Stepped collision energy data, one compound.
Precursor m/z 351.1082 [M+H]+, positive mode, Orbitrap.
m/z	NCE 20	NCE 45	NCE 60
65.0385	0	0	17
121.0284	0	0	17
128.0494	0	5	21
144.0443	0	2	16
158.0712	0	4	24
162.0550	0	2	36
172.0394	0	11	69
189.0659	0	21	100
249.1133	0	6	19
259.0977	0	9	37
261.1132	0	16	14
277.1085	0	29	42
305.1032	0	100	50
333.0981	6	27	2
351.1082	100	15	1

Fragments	333.0981 C18H13N4O3+, 305.1032 C17H13N4O2+, 277.1085 C16H13N4O+, 261.1132 C16H13N4+, 259.0977 C16H11N4+, 121.0284 C7H5O2+
Formula	C18H14N4O4
Smiles	O=C(O)c1cccc(Nc2ccnc(Nc3cccc(C(=O)O)c3)n2)c1
